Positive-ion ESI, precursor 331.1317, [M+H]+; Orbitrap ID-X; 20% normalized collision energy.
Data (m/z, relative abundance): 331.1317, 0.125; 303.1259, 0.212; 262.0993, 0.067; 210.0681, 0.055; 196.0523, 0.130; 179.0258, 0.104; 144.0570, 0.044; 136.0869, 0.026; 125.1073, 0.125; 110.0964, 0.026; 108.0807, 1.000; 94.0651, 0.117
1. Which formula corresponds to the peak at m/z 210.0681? C11H13ClNO+
2. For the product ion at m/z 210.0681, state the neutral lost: C6H7N3
3. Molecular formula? C17H19ClN4O
4. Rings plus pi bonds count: 10
5. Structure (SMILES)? Cn1nnc2c1CCC(NC(=O)C1CC1c1ccc(Cl)cc1)C2
